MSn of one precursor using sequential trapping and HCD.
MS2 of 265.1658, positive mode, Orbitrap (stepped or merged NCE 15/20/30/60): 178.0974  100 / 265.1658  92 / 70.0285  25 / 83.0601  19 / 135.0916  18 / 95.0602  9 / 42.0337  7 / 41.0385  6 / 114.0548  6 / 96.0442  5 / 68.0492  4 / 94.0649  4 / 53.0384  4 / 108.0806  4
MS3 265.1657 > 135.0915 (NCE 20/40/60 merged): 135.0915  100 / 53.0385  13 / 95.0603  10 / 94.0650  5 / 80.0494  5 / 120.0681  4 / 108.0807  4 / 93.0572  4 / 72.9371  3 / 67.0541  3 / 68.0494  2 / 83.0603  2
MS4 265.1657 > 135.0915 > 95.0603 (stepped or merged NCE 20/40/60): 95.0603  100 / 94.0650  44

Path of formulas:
C13H21N4O2+ -(C5H10N2O2)-> C8H11N2+ -(C3H4)-> C5H7N2+
1. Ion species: [M+H]+
2. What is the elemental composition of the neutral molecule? C13H20N4O2
3. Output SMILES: O=C(N1CCOCC1)N1CCC(n2cc(C)cn2)C1
